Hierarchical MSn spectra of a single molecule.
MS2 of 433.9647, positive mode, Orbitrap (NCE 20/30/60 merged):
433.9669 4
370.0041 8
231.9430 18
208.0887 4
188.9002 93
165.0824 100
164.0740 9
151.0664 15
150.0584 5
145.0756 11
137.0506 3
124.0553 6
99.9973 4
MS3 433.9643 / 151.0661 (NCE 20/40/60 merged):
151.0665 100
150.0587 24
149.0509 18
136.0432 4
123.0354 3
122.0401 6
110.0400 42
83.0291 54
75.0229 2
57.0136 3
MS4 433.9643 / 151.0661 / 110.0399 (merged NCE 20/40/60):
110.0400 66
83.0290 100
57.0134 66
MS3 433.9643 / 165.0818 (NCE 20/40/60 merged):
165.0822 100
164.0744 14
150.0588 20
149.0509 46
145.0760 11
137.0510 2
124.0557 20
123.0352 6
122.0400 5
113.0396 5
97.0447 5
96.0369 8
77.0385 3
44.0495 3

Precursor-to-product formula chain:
C14H14BrFN3O3S2+, minus C6H6BrNO3S2 gives C8H8FN2+, minus C2H3N gives C6H5FN+
C14H14BrFN3O3S2+, minus C5H4BrNO3S2 gives C9H10FN2+
{"adduct": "[M+H]+", "formula": "C14H13BrFN3O3S2", "smiles": "CN1c2ccc(F)cc2N(CCNC(=O)c2cc(Br)cs2)S1(=O)=O"}
